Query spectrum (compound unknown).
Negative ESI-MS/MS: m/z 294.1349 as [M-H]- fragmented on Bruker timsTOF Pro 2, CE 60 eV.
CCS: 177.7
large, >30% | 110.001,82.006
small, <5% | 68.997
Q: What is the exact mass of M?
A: 295.1420
Q: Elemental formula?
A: C15H21NO5
Q: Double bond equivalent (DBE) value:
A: 6
Q: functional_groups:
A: amide; methoxy
Q: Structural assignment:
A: COc1coc(C(=O)NCC2CC(C)OC(C)C2)cc1=O
